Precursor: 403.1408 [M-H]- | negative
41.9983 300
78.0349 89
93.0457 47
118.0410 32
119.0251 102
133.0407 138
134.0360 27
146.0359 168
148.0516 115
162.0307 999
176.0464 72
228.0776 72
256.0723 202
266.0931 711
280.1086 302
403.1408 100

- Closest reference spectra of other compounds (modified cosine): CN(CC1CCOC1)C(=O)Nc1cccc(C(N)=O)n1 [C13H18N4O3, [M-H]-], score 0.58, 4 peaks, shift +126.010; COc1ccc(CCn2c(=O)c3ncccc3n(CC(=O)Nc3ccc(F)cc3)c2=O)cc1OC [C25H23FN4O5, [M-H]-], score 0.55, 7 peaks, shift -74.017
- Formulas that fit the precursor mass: C14H24N6O6S (+0.7 ppm), C22H20N4O4 (-0.9 ppm), C15H34ClN2O2PS2 (-1.8 ppm), C21H24O8 (+2.4 ppm); 76 CHNOPSFCl formulas within 5 ppm
- Formula: C22H20N4O4
- Which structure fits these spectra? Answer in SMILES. O=C(Cn1c(=O)n(CCc2ccccc2)c(=O)c2ncccc21)NCc1ccco1
- Instrument: Orbitrap ID-X, MSn scans merged into one pseudo-MS2
- Collision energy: merged NCE 20/30/40/60
